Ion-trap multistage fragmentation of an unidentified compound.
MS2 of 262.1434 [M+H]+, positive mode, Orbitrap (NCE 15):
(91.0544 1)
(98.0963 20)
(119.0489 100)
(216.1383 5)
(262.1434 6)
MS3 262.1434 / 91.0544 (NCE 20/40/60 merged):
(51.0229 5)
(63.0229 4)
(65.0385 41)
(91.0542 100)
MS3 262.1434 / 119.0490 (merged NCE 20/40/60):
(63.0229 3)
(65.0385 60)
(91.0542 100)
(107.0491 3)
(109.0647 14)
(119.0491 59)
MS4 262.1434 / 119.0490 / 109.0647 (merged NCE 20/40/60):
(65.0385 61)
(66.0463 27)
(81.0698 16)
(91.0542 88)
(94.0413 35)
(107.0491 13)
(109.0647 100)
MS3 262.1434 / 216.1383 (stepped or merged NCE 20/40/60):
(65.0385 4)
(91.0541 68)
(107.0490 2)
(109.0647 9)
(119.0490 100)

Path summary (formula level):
C15H20NO3+, minus C8H13NO3 gives C7H7+
C15H20NO3+, minus C7H13NO2 gives C8H7O+
C15H20NO3+, minus CH2O2 gives C14H18NO+
Neutral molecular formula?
C15H19NO3
Any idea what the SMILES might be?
Cc1ccccc1C(=O)NC1(C(=O)O)CCCCC1
